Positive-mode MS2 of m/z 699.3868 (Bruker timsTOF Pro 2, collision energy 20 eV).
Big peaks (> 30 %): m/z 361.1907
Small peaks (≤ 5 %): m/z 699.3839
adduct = [2M+Na]+
neutral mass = 338.1994
formula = C21H26N2O2
